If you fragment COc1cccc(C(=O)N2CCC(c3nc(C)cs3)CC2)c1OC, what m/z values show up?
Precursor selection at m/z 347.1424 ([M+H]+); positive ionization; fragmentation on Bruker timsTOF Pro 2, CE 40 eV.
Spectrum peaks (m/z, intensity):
165.055 999
122.037 201
150.032 97
121.029 37
77.039 34
